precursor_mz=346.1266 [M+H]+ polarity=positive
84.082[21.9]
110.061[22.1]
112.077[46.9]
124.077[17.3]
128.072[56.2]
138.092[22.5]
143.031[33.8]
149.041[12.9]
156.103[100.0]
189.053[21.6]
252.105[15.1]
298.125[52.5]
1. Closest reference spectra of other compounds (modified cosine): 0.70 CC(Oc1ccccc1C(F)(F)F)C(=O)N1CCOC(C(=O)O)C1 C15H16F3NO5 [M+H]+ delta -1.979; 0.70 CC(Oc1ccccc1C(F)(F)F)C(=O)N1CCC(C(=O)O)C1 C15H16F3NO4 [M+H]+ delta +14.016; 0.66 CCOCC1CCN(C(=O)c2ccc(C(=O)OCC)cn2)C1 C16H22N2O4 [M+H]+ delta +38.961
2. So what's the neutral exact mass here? 345.1188
3. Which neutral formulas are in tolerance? C16H18F3NO4 (+1.5 ppm), C15H16FN7S (+6.2 ppm), C16H24ClNO3S (+8.1 ppm), C19H15N5O2 (-9.4 ppm); 67 CHNOPSFCl formulas within 10 ppm
4. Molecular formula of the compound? C16H18F3NO4
5. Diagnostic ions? 84.082 = tetrahydropyridinium (piperidine type)
6. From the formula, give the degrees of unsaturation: 7
7. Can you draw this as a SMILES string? CC(Oc1ccccc1C(F)(F)F)C(=O)N1CCCC(C(=O)O)C1
8. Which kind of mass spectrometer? Bruker timsTOF Pro 2
9. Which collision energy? 40 eV
10. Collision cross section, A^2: 170.0
